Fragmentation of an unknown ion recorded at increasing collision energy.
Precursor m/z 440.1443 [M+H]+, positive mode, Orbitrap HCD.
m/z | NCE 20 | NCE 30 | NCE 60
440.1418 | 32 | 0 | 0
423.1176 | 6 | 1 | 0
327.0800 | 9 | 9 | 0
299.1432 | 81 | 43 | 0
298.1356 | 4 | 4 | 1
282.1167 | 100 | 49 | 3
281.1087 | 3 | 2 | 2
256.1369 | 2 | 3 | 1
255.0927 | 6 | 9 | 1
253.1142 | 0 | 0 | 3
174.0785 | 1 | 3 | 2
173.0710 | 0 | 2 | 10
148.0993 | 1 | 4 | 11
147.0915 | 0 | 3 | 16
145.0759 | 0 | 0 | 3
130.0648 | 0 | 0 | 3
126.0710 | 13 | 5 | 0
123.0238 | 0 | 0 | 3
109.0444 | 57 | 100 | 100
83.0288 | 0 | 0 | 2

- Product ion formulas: 148.0993 C9H12N2+; 147.0915 C9H11N2+; 126.0710 C7H9FN+; 109.0444 C7H6F+
- Best-fit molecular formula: C23H22FN3O3S
- Compound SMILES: O=C(NCc1ccc(F)cc1)Nc1ccc2c(c1)N(S(=O)(=O)c1ccccc1)CCC2
